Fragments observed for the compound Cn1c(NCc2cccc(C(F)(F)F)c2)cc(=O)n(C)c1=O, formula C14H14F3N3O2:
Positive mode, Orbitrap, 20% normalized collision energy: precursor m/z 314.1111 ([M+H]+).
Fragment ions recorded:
# S 30-100%
314.1108 [C14H15F3N3O2+]
# M 5-30%
168.0766 [C7H10N3O2+]; 294.1047 [C14H14F2N3O2+]
